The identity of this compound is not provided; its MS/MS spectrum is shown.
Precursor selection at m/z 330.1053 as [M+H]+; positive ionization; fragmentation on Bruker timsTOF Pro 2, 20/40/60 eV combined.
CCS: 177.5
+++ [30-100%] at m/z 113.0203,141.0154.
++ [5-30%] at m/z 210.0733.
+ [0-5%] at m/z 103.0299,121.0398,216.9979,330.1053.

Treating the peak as [M+H]+ leaves a neutral of 330.1053 - 1.0073 = 329.0980 Da.
10 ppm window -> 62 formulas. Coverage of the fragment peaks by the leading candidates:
C12H19N5O2S2 0.0 ppm, 100%
C17H13F2N3O2 +1.3 ppm, 99%
C12H11N9O3 -1.4 ppm, 99%
C14H14F3N3O3 -2.1 ppm, 100%
Coverage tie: C17H13F2N3O2 and C12H19N5O2S2. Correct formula C17H13F2N3O2, mass error +1.3 ppm, RDBE 12.
My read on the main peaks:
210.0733 C11H10F2NO+, loss of C6H4N2O
141.0154 C7H3F2O+, loss of C10H11N3O
121.0398 C6H5N2O+, loss of C11H9F2NO
113.0203 C6H3F2+, loss of C11H11N3O2
Explained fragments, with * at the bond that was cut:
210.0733 *C1CCN(C(=O)c2ccc(F)c(F)c2)C1
141.0154 *C(=O)c1ccc(F)c(F)c1
121.0398 *Oc1ccc(C#N)cn1
113.0203 *c1ccc(F)c(F)c1
Identity: 6-{[1-(3,4-difluorobenzoyl)pyrrolidin-3-yl]oxy}pyridine-3-carbonitrile, C17H13F2N3O2, structure N#Cc1ccc(OC2CCN(C(=O)c3ccc(F)c(F)c3)C2)nc1.
